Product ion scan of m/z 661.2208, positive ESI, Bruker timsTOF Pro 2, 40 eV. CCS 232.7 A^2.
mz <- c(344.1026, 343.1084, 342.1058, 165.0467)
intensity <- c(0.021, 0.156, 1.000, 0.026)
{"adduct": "[2M+Na]+", "formula": "C16H18FN3OS", "groups": "urea; benzene ring; thiazole; aryl fluoride", "smiles": "n1c(CN(C)C(=O)NC2CC2c2cccc(F)c2)csc1C"}
